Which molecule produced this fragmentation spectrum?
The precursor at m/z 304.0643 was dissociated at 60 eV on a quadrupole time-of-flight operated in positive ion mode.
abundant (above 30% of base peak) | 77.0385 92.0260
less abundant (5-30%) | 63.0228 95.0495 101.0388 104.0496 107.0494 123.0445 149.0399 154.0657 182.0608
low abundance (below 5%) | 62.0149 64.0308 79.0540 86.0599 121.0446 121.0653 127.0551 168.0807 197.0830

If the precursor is [M+H-NH3]+, then M = 304.0643 + 16.0193 = 320.0836 Da.
Candidates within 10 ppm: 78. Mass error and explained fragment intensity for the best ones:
C14H14FN4O2P -0.8 ppm, 100%
C15H14ClFN4O -1.4 ppm, 100%
C15H16N2O4S +1.5 ppm, 99%
C10H17ClN6O2S +4.2 ppm, 100%
C11H15F2N4O3P -4.4 ppm, 100%
Tie-break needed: C15H16N2O4S = C14H14FN4O2P on fragment coverage. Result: C15H16N2O4S (+1.5 ppm, RDBE 9).
Annotated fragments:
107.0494 C7H7O+, loss of C8H7NO3S
104.0496 C7H6N+, loss of C8H8O4S
95.0495 C6H7O+, loss of C9H7NO3S
92.0260 C6H4O+, loss of C9H10NO3S
79.0540 C6H7+, loss of C9H7NO4S
77.0385 C6H5+, loss of C9H9NO4S; phenyl
64.0308 C5H4+, loss of C10H10NO4S
63.0228 C5H3+, loss of C10H11NO4S
Final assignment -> 2-(N-methyl-4-methoxybenzenesulfonamido)benzamide, C15H16N2O4S, c1cc(OC)ccc1S(=O)(=O)N(C)c1ccccc1C(N)=O
